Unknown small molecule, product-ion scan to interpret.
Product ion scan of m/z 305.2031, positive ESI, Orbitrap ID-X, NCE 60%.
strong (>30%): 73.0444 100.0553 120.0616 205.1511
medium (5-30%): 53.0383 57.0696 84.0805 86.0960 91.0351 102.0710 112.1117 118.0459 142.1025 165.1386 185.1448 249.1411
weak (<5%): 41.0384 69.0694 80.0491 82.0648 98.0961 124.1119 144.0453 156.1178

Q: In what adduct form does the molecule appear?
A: [M+H]+
Q: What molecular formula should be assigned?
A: C15H26F2N2O2
Q: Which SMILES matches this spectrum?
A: CC(C)(C)OC(=O)N1CCC(N2CCCCC2)C(F)(F)C1
